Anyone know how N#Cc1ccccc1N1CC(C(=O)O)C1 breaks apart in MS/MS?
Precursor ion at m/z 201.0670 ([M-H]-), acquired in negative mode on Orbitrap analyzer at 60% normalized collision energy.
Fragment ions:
41.0028 [100] = C2HO-
102.0343 [7] = C7H4N-
115.0296 [5] = C7H3N2-
117.0452 [17] = C7H5N2-
141.0451 [2] = C9H5N2-
